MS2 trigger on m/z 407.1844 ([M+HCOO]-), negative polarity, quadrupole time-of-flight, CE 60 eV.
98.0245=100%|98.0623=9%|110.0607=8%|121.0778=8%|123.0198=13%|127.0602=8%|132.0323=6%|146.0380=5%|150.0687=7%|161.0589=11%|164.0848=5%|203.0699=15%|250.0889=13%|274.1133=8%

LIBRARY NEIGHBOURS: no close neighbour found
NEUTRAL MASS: 362.1867
FORMULA: C17H23FN6O2
RDBE: 9
GROUPS: amide, lactam, imidazole, pyrazole
SMILES: CCN1C(=O)CC(C(=O)NCc2cnn(CCF)c2)C1c1nccn1C
